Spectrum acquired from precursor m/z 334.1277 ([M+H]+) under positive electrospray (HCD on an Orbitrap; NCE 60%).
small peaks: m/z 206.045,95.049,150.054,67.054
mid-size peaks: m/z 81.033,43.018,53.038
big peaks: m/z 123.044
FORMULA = C17H19NO6
SMILES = COC(=O)c1cc(OC)c(OC)cc1NC(=O)c1cc(C)oc1C
